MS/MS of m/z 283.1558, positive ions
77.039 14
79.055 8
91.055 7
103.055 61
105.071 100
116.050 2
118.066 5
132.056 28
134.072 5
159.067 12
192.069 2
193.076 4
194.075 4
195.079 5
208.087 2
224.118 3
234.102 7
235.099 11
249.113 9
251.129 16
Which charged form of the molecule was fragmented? [M+H]+. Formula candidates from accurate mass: C16H18N4O (+1.6 ppm), C13H19FN4O2 (-2.4 ppm), C9H15FN10 (+7.1 ppm), C10H23ClN4O3 (+9.4 ppm); 18 CHNOPSFCl formulas within 10 ppm. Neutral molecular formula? C16H18N4O. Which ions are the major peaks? 132.056 C7H6N3+, 105.071 C8H9+, 103.055 C8H7+. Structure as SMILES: COCc1ccccc1CNc1nnc(C)c(C)c1C#N. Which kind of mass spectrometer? Bruker timsTOF Pro 2. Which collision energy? 40 eV. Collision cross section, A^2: 165.3.
